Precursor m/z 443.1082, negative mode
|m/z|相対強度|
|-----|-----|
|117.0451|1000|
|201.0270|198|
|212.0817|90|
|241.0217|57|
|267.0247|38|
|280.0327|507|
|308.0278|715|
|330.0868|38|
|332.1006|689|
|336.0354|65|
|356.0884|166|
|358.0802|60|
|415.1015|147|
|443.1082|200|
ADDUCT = [M-H]-
FORMULA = C20H15F3N6O3
SMILES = CN(C(=O)Cn1cnc2c(nnn2-c2ccc(OC(F)(F)F)cc2)c1=O)c1ccccc1
INSTRUMENT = Orbitrap ID-X
COLLISION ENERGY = NCE 20%
